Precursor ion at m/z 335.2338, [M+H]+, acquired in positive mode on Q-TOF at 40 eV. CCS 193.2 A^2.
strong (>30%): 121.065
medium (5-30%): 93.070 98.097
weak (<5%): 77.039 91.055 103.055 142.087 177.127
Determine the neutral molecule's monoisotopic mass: 334.2256
Which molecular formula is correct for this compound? C19H30N2O3
Assign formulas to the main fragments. 142.087 C7H12NO2+, 121.065 C8H9O+, 103.055 C8H7+, 98.097 C6H12N+, 93.070 C7H9+
Are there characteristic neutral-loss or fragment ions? 91.055 = benzyl/tropylium; 77.039 = phenyl
What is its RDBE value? 6
Structural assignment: CC(C)COc1ccc(C(C)NC(=O)N2CCC(C(C)O)C2)cc1
